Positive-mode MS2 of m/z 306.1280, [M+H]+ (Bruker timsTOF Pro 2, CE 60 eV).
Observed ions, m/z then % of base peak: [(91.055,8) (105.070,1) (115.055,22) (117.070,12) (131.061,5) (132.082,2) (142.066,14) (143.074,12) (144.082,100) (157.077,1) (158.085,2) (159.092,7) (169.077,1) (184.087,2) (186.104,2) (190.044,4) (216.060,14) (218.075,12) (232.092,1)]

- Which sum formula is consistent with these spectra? C15H19N3O2S
- SMILES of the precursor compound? COCC(O)CSc1n[nH]c(-c2ccc3c(c2)CCC3)n1
- What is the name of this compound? (2R)-1-{[5-(2,3-dihydro-1H-inden-5-yl)-1H-1,2,4-triazol-3-yl]sulfanyl}-3-methoxypropan-2-ol
